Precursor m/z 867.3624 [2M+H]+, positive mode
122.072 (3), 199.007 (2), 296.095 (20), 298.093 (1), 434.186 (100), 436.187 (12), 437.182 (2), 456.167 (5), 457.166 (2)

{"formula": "C20H27N5O4S", "precursor_ion": "C40H55N10O8S2+", "groups": "amide; methoxy; sulfonamide; benzene ring", "smiles": "COc1ccc(S(=O)(=O)N2CCCCCC2)cc1C(=O)NCc1nnc2n1CCC2", "instrument": "Bruker timsTOF Pro 2", "collision_energy": "60 eV", "ccs": "283.1"}
